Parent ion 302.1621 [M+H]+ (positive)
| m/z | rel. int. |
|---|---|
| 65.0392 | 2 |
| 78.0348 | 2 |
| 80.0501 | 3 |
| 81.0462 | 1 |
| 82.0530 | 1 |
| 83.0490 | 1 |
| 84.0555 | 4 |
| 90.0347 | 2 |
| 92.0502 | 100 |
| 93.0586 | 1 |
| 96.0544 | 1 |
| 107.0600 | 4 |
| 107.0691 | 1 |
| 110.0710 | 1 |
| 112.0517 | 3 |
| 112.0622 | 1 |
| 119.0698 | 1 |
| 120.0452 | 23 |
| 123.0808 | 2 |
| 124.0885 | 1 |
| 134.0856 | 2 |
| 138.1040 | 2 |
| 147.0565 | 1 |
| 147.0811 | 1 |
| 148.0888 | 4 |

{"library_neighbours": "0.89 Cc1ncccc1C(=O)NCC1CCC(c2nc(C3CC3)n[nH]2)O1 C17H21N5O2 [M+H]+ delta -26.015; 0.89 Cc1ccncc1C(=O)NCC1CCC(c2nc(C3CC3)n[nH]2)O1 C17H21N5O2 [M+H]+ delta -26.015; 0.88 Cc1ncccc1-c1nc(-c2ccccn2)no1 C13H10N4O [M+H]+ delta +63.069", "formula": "C15H19N5O2", "smiles": "Cc1n[nH]c(C2CCC(CNC(=O)c3cnccc3C)O2)n1", "instrument": "Bruker timsTOF Pro 2", "collision_energy": "60 eV", "ccs": "172.5"}
